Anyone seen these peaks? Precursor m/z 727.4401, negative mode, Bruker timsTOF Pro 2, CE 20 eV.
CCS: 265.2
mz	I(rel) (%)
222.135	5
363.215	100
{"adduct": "[2M-H]-", "neutral_mass": "364.2223", "formula": "C17H28N6O3", "smiles": "CN(Cc1cc(=O)[nH]c(N)n1)C1CCN(C(=O)NCC2CCCCO2)C1"}
